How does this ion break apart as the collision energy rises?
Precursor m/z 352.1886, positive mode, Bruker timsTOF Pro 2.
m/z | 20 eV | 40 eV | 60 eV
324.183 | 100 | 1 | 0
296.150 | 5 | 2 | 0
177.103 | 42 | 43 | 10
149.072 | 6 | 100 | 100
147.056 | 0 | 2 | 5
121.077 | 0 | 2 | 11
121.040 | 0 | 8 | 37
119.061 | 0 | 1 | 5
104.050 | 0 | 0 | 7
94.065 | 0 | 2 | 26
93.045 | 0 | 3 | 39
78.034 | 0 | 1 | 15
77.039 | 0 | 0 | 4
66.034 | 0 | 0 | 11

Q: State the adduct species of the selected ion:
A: [M+H]+
Q: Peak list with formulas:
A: 177.103 C10H13N2O+; 149.072 C8H9N2O+; 121.077 C7H9N2+; 121.040 C6H5N2O+; 93.045 C5H5N2+; 78.034 C5H4N+
Q: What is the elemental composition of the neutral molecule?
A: C18H21N7O
Q: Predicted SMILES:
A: CCN(CC)c1ccc(C(=O)Nc2ccc(C)c(-n3cnnn3)c2)cn1
Q: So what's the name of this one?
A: 6-(diethylamino)-N-[4-methyl-3-(1H-1,2,3,4-tetrazol-1-yl)phenyl]pyridine-3-carboxamide
